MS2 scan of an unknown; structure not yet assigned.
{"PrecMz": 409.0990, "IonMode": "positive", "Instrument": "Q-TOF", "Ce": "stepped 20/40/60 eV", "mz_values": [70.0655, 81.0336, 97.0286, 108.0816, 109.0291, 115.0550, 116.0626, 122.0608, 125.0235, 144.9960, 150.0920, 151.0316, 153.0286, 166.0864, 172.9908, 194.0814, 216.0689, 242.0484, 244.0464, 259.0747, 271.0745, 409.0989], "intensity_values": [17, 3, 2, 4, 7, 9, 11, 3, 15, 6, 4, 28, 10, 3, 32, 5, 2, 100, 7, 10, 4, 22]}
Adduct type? [M+H]+
Chemical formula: C19H21ClN2O4S
Structure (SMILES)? Cc1oc(C(=O)NC2CC2c2cccc(Cl)c2)cc1S(=O)(=O)N1CCCC1
Name: N-[2-(3-chlorophenyl)cyclopropyl]-5-methyl-4-(pyrrolidine-1-sulfonyl)furan-2-carboxamide
